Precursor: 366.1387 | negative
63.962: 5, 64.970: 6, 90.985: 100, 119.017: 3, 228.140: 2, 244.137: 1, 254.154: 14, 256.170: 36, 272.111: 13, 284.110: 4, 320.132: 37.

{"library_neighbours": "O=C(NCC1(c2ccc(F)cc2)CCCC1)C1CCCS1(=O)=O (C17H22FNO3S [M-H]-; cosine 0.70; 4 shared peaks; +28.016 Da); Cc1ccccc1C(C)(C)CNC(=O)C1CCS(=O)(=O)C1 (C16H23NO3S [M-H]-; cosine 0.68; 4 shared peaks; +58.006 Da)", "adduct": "[M+HCOO]-", "formula": "C17H23NO3S", "smiles": "C1(C(=O)NC2CCC(c3ccccc3)CC2)CCS(=O)(=O)C1", "instrument": "Bruker timsTOF Pro 2", "collision_energy": "40 eV", "ccs": "187.9"}
